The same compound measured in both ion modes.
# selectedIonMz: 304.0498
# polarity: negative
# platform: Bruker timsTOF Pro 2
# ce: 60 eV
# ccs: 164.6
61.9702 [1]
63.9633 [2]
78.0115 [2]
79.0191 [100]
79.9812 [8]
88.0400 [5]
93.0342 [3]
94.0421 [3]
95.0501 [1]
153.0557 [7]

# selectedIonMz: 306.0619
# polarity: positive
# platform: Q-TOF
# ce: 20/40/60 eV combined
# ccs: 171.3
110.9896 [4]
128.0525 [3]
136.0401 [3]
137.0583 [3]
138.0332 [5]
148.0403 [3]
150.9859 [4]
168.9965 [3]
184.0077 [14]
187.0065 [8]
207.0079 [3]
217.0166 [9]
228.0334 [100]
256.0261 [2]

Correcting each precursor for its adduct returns 305.0571 from 304.0498 as [M-H]-, 305.0546 from 306.0619 as [M+H]+.
Based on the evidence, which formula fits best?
C11H15NO7S
Major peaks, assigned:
from the [M+H]+ precursor, 228.0334 C9H10NO4S+, 217.0166 C8H9O5S+, 187.0065 C7H7O4S+, 110.9896 C5H3OS+
Structure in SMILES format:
C(=O)(O)C(C)NS(=O)(=O)c1c(C)oc(C)c1C(=O)OC
